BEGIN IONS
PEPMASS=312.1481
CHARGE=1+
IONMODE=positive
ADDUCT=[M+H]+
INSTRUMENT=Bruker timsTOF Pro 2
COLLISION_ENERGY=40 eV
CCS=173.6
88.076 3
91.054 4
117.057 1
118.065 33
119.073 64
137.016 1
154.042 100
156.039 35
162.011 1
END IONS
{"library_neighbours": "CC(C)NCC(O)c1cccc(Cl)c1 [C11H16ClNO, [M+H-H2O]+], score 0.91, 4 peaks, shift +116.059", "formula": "C15H22ClN3O2", "precursor_ion": "C15H23ClN3O2+", "fragments": "154.042 C8H9ClN+, 119.073 C8H9N+, 118.065 C8H8N+", "name": "1-[2-(4-chlorophenyl)-2-(morpholin-4-yl)ethyl]-3-ethylurea", "smiles": "CCNC(=O)NCC(c1ccc(Cl)cc1)N1CCOCC1"}
